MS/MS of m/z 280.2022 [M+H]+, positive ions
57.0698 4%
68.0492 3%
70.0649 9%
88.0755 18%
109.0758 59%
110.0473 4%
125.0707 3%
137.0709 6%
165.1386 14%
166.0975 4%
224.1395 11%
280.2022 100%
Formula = C15H25N3O2
Smiles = c1(CC(=O)N2CC(C)(O)C2)c(C)nn(CC(C)C)c1C
Instrument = Orbitrap ID-X
Collision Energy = merged NCE 20/45/60
